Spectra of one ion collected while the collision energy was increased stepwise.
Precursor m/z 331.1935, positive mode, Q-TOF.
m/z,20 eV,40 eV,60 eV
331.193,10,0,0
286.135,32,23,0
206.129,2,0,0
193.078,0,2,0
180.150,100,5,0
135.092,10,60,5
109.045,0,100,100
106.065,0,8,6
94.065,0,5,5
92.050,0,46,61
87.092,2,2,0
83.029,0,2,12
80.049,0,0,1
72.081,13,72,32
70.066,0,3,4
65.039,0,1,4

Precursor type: [M+H]+. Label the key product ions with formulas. 286.135 C16H17FN3O+; 135.092 C8H11N2+; 109.045 C7H6F+; 92.050 C6H6N+; 72.081 C4H10N+. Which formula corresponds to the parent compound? C18H23FN4O. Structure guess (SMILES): CN(C)CCN(Cc1cccnc1)C(=O)NCc1ccccc1F. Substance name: 3-[2-(dimethylamino)ethyl]-1-[(2-fluorophenyl)methyl]-3-[(pyridin-3-yl)methyl]urea.
